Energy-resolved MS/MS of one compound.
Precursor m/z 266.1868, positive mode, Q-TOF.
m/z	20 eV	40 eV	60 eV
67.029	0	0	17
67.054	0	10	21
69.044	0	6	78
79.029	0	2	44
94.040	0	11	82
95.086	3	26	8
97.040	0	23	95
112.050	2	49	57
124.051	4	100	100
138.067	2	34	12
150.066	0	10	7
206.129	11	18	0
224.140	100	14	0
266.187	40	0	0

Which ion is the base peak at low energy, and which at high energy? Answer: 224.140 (C11H18N3O2+) and 124.051 (C5H6N3O+), respectively.
ADDUCT: [M+H]+
FRAGMENTS: 224.140 C11H18N3O2+, 206.129 C11H16N3O+, 138.067 C6H8N3O+, 124.051 C5H6N3O+, 97.040 C4H5N2O+, 95.086 C7H11+, 94.040 C4H4N3+, 79.029 C4H3N2+
FORMULA: C14H23N3O2
SMILES: CC(C)Oc1nccnc1N1CCCC(CO)CC1
NAME: {1-[3-(propan-2-yloxy)pyrazin-2-yl]azepan-4-yl}methanol
